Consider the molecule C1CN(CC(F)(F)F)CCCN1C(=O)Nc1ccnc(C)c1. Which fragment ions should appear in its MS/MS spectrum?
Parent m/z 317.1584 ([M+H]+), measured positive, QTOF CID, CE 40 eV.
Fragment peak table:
[135.056 [100] 140.069 [5] 155.080 [3] 181.059 [2] 183.112 [14]]
CCS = 169.2
